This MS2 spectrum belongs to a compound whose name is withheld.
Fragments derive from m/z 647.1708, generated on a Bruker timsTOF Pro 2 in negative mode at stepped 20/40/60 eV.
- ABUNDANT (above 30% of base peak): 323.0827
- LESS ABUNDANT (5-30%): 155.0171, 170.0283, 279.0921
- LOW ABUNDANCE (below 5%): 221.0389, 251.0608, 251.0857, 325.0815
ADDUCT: [2M-H]-
FORMULA: C13H16N4O4S
SMILES: Cc1cc(C(=O)O)cc(S(=O)(=O)NCc2cn(CC)nn2)c1
NAME: 3-{[(1-ethyl-1H-1,2,3-triazol-4-yl)methyl]sulfamoyl}-5-methylbenzoic acid
